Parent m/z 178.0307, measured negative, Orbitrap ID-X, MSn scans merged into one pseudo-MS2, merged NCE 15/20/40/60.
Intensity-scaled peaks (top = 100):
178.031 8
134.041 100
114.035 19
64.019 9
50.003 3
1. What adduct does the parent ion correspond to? [M-H]-
2. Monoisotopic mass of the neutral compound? 179.0383
3. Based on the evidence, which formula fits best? C9H6FNO2
4. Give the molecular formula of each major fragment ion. 134.041 C8H5FN-; 114.035 C8H4N-
5. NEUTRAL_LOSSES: CO2 (carbon dioxide) to 134.041
6. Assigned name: 5-Fluoroindole-2-carboxylic acid
7. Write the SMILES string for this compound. Fc1ccc2[nH]c(C(=O)O)cc2c1
